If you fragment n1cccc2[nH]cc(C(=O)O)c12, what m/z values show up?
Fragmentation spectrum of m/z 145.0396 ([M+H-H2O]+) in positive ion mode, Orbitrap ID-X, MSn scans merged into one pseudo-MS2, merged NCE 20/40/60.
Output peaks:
{63.023:100.0 64.018:32.7 90.034:74.6 117.045:98.1 145.040:23.3}
